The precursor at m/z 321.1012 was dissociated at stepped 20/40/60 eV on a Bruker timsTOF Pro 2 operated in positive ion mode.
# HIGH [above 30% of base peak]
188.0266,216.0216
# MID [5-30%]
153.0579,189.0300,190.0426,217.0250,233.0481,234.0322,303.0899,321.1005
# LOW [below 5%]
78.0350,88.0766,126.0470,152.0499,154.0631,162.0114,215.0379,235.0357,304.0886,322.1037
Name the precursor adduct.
[M+H]+
neutral_monoisotopic_mass:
320.0928
Annotated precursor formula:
C16H18ClN2O3+
Fragment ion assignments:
216.0216 C12H7ClNO+, 188.0266 C11H7ClN+, 153.0579 C11H7N+
Lost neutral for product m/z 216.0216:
C4H11NO2
Candidate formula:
C16H17ClN2O3
Structure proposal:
CC(CO)(CO)NC(=O)c1cc(-c2ccccn2)ccc1Cl
What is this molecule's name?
2-chloro-N-(1,3-dihydroxy-2-methylpropan-2-yl)-5-(pyridin-2-yl)benzamide
